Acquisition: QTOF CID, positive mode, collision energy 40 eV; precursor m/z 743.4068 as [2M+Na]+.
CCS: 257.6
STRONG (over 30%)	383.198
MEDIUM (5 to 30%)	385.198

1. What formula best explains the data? C17H32N2O4S
